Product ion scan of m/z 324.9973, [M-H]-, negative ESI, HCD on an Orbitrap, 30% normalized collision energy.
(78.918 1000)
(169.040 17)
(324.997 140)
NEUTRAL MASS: 326.0055
FORMULA: C16H11BrN2O
FRAGMENTS: 78.918 Br-
GROUPS: amide, benzene ring, pyridine, aryl bromide
SMILES: O=C(Nc1cccc2ncccc12)c1ccccc1Br
NAME: 2-bromo-N-quinolin-5-ylbenzamide
